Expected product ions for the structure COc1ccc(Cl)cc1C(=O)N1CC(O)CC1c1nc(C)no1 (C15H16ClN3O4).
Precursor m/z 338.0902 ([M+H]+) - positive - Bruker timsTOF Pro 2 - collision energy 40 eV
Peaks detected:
77.038 4 C6H5+
111.000 10 C6H4Cl+
113.016 3 C6H6Cl+
125.987 9
153.982 5
169.005 100 C8H6ClO2+
